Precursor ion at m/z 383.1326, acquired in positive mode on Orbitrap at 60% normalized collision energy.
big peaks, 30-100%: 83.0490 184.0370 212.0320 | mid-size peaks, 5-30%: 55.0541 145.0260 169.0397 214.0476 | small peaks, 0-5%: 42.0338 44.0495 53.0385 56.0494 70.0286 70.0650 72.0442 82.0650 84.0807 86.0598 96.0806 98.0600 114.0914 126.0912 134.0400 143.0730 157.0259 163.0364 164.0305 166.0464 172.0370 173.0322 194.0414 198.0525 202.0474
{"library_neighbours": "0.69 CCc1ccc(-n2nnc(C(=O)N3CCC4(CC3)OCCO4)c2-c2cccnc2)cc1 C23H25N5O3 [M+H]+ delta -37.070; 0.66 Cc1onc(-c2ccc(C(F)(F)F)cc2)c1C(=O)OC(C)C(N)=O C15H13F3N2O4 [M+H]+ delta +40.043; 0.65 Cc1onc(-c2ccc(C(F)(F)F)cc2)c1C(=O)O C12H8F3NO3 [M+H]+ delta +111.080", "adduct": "[M+H]+", "formula": "C17H17F3N4O3", "groups": "amide, benzene ring, morpholine, trifluoromethyl", "smiles": "O=C(c1cn(-c2cccc(C(F)(F)F)c2)nn1)N1CCOCC12CCOC2"}
